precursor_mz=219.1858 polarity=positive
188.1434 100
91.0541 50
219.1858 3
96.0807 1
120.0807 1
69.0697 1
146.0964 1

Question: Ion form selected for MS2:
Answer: [M+H]+
Question: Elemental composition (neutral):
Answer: C14H22N2
Question: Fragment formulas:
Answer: 188.1434 C13H18N+; 91.0541 C7H7+
Question: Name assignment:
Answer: 1-BENZYL-N,4-DIMETHYLPIPERIDIN-3-AMINE
Question: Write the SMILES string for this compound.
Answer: C1(NC)CN(Cc2ccccc2)CCC1C
Question: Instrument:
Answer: Orbitrap ID-X
Question: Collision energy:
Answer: 30% (normalized)
